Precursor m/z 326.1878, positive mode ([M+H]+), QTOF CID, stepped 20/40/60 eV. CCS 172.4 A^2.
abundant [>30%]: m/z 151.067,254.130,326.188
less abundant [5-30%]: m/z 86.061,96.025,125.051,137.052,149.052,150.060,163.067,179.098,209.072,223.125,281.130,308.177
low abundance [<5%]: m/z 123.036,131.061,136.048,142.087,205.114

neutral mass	325.1802
formula	C16H24FN3O3
fragments	254.130 C12H17FN3O2+; 179.098 C10H12FN2+; 151.067 C8H8FN2+; 125.051 C6H6FN2+; 96.025 C5H3FN+
smiles	CN(C)C(=O)COCC1CN(c2ccc(F)cn2)CC(C)(C)O1
